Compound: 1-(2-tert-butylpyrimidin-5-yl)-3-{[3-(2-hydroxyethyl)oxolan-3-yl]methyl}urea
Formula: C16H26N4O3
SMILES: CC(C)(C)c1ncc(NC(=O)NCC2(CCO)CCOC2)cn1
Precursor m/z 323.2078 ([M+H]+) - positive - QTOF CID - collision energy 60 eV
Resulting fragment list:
> 95.024 4
> 96.056 8 = C4H6N3+
> 109.064 8 = C7H9O+
> 122.036 31 = C5H4N3O+
> 122.072 13
> 134.036 4 = C6H4N3O+
> 135.045 24 = C8H7O2+
> 136.088 15 = C7H10N3+
> 137.072 14 = C7H9N2O+
> 137.095 30
> 148.051 60
> 151.087 5 = C8H11N2O+
> 152.119 16 = C8H14N3+
> 162.067 38 = C8H8N3O+
> 163.075 89
> 178.099 100 = C9H12N3O+
Ion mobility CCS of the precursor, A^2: 183.5
